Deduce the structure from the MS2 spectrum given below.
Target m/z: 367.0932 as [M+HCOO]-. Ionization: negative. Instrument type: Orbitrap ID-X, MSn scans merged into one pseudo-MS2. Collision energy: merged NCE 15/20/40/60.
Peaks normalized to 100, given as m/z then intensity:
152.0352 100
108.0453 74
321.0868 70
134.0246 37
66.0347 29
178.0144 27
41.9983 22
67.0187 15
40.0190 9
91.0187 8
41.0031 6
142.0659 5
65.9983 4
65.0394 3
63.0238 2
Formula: C18H14N2O4. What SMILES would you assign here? c12ccccc1ccc(NC(=O)Nc1cc(O)cc(C(=O)O)c1)c2. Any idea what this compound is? FzM1.8.
